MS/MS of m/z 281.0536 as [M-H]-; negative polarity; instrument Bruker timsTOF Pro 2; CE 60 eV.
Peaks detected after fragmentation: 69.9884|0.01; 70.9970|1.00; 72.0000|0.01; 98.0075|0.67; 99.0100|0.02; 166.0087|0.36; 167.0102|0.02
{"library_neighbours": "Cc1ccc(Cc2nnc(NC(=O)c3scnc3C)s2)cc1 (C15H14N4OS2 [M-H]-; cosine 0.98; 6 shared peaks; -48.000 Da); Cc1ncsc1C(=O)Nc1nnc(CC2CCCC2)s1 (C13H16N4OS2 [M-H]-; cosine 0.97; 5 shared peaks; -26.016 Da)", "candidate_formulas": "C11H14N4OS2 (-0.1 ppm), C12H17Cl2FO2 (+6.8 ppm), C11H17ClFO3P (+7.4 ppm); 46 CHNOPSFCl formulas within 10 ppm", "formula": "C11H14N4OS2", "fragments": "166.0087 C6H4N3OS-, 98.0075 C4H4NS-", "groups": "amide; thiazole", "smiles": "O=C(Nc1nnc(C(C)(C)C)s1)c1scnc1C", "name": "N-(5-tert-butyl-1,3,4-thiadiazol-2-yl)-4-methyl-1,3-thiazole-5-carboxamide"}
